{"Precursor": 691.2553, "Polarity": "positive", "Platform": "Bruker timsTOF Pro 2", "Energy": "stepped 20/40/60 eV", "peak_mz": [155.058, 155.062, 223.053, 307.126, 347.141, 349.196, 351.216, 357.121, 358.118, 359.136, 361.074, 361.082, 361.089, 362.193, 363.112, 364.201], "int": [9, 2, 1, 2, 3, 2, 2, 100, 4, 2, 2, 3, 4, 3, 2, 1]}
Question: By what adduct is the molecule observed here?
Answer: [2M+Na]+
Question: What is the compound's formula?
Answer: C20H18N2O3
Question: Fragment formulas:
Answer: 357.121 C20H18N2NaO3+, 155.058 C8H8N2Na+
Question: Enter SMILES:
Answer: N#CCc1ccc(NC(=O)CC2(C(=O)O)Cc3ccccc3C2)cc1
